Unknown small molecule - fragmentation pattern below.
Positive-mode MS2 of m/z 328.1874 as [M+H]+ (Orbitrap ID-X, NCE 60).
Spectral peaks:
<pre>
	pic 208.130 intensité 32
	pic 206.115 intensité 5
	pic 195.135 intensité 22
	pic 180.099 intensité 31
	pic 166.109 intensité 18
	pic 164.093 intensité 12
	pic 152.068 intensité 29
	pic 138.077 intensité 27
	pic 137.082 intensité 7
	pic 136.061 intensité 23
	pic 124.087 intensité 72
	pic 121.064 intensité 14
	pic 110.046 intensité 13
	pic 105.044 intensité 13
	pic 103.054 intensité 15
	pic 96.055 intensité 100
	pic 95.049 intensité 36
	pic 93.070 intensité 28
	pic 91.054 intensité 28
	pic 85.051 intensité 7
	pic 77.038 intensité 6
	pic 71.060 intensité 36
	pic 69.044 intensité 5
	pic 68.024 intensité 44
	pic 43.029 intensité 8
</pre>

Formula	C16H21N7O
Smiles	c1(OCCN(C#N)c2nc(NCC)nc(NCC)n2)ccccc1
